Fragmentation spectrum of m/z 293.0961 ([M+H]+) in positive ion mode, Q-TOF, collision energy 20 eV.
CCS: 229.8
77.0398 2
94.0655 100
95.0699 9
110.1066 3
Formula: C14H16N2O3S
Fragments: 94.0655 C6H8N+
Rdbe: 8
Groups: amide; sulfone; benzene ring
Name: 4-methanesulfonyl-N-[(1-methyl-1H-pyrrol-2-yl)methyl]benzamide
Smiles: Cn1cccc1CNC(=O)c1ccc(S(C)(=O)=O)cc1
